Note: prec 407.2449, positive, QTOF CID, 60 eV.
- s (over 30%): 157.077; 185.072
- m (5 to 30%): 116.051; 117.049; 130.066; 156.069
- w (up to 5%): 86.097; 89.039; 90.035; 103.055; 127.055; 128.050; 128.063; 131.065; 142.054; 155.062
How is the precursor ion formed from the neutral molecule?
[M+H]+
Candidate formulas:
C24H30N4O2 (+1.8 ppm), C16H34F4N4OS (-3.3 ppm), C23H34O6 (+5.1 ppm), C22H29F3N4 (+7.9 ppm); 56 CHNOPSFCl formulas within 10 ppm
Candidate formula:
C24H30N4O2
Q: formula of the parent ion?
C24H31N4O2+
What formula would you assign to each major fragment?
185.072 C11H9N2O+; 157.077 C10H9N2+; 116.051 C8H6N+
Assigned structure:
C1CCCN(C(=O)C2CC23CCN(C(=O)c2ccc(-n4ccc(C)n4)cc2)CC3)C1
Compound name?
6-[4-(3-methyl-1H-pyrazol-1-yl)benzoyl]-1-(piperidine-1-carbonyl)-6-azaspiro[2.5]octane
